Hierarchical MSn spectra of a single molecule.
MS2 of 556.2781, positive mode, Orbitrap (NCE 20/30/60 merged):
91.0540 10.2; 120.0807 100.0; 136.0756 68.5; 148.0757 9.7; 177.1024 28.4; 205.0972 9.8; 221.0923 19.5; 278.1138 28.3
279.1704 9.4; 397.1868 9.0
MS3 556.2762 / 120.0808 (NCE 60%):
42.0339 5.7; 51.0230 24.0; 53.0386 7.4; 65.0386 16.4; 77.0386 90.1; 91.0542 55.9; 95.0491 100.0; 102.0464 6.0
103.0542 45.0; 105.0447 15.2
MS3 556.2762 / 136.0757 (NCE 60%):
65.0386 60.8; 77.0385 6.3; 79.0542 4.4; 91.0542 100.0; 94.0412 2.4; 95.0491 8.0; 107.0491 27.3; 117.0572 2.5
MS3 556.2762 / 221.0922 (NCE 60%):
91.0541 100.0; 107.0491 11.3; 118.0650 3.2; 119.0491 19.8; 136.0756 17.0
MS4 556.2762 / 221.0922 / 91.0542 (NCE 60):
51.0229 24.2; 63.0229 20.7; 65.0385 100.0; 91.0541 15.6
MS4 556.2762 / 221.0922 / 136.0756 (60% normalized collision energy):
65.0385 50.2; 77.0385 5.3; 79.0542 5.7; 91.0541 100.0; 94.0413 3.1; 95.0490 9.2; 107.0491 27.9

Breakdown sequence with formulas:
C28H38N5O7+, minus C20H28N4O7 gives C8H10N+
C28H38N5O7+, minus C20H28N4O6 gives C8H10NO+
C28H38N5O7+, minus C17H25N3O4 gives C11H13N2O3+, minus C4H6N2O3 gives C7H7+
C28H38N5O7+, minus C17H25N3O4 gives C11H13N2O3+, minus C3H3NO2 gives C8H10NO+
ADDUCT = [M+H]+
FORMULA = C28H37N5O7
NP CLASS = Amino acids and Peptides > Small peptides
SMILES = CC(C)CC(NC(=O)C(Cc1ccccc1)NC(=O)CNC(=O)CNC(=O)C(N)Cc1ccc(O)cc1)C(=O)O
NAME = Leu-enkephalin
